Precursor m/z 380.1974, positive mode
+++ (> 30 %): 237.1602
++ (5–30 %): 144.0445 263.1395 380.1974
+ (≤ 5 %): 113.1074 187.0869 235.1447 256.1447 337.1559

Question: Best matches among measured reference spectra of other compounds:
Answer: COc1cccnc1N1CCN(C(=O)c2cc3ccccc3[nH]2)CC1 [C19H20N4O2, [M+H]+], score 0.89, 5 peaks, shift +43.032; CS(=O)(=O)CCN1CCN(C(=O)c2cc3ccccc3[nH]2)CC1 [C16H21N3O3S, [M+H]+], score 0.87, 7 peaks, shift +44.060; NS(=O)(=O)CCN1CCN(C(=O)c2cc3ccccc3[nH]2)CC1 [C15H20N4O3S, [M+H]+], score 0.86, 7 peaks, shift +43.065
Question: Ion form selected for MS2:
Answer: [M+H]+
Question: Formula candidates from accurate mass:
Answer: C22H25N3O3 (+1.4 ppm), C12H23F2N9O3 (+2.5 ppm), C19H29ClF3NO (+3.0 ppm), C12H23F6N7 (-4.7 ppm); 31 CHNOPSFCl formulas within 5 ppm
Question: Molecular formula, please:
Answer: C22H25N3O3
Question: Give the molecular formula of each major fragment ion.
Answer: 263.1395 C14H19N2O3+, 237.1602 C13H21N2O2+, 144.0445 C9H6NO+
Question: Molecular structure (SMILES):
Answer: COc1ccc(OCCN2CCN(C(=O)c3cc4ccccc4[nH]3)CC2)cc1
Question: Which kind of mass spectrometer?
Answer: Orbitrap ID-X
Question: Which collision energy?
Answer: NCE 20%
